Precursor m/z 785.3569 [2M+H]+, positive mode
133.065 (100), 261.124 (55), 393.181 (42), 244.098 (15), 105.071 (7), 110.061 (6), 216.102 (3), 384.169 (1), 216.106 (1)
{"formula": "C23H24N2O4", "name": "N-(3,4-dihydro-2H-1-benzopyran-4-yl)-2-{4-[(3,5-dimethyl-1,2-oxazol-4-yl)methoxy]phenyl}acetamide", "smiles": "Cc1noc(C)c1COc1ccc(CC(=O)NC2CCOc3ccccc32)cc1", "instrument": "Bruker timsTOF Pro 2", "collision_energy": "stepped 20/40/60 eV", "ccs": "274.5"}
